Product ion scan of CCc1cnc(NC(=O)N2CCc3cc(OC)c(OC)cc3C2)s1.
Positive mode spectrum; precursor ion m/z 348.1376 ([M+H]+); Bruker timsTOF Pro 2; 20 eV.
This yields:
strong (>30%): 155.0280 [C6H7N2OS+] 194.1184 [C11H16NO2+] 220.0975 [C12H14NO3+] 348.1382 [C17H22N3O3S+]
weak (<5%): 165.0916 [C10H13O2+]
CCS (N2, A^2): 189.5
